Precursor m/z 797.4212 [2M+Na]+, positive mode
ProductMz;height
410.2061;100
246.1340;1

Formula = C21H29N3O4
Instrument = Bruker timsTOF Pro 2
Collision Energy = 60 eV
Ccs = 281.5
